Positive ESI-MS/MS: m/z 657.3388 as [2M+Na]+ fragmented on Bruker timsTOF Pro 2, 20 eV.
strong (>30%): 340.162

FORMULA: C17H23N3O3
